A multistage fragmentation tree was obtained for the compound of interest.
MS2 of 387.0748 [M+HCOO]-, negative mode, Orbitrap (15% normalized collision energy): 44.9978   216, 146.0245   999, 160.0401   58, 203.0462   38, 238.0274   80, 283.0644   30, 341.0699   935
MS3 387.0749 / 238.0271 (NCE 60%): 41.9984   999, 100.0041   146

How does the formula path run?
C19H16ClN2O5-, minus C8H7NO2 gives C11H9ClNO3-
Q: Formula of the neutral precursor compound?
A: C18H15ClN2O3
Q: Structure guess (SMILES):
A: N#Cc1ccc(C(=O)OCC(=O)NCCc2ccc(Cl)cc2)cc1
